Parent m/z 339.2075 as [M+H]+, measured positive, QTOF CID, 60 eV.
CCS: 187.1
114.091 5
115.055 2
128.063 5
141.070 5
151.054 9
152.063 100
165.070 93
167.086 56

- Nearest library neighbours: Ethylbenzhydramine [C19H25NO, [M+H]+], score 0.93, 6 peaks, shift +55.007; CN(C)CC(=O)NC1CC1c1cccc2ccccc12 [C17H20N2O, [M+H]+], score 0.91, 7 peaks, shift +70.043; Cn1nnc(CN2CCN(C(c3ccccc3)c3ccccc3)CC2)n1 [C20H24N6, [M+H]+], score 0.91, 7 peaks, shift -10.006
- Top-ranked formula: C21H26N2O2
- Major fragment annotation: 167.086 C13H11+; 165.070 C13H9+; 114.091 C6H12NO+
- Moieties: amide; alcohol; tertiary amine; benzene ring; piperidine
- Best-matching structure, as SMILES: CN(C(=O)CN1CCC(O)CC1)C(c1ccccc1)c1ccccc1
- Identify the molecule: N-(diphenylmethyl)-2-(4-hydroxypiperidin-1-yl)-N-methylacetamide
